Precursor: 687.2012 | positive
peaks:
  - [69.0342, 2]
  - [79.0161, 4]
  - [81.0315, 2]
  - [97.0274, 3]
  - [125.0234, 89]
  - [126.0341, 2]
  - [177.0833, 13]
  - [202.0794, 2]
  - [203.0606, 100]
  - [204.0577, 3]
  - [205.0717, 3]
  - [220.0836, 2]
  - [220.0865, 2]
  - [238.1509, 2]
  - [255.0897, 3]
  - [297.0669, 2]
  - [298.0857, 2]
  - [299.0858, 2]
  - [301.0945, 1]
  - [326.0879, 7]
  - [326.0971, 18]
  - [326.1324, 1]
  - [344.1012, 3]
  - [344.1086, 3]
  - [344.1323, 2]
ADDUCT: [2M+H]+
FORMULA: C17H14FN3O4
SMILES: Cc1c(C(=O)NCc2ccc(C(=O)O)o2)cnn1-c1ccc(F)cc1
INSTRUMENT: Bruker timsTOF Pro 2
COLLISION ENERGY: 60 eV
CCS: 262.7
